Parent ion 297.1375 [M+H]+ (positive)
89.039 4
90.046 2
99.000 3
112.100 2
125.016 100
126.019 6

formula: C15H21ClN2O2
precursor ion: C15H22ClN2O2+
diagnostic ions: 125.016 = chlorobenzyl
smiles: CC1CN(C(=O)COCc2ccccc2Cl)CC(C)N1
instrument: Bruker timsTOF Pro 2
collision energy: 40 eV
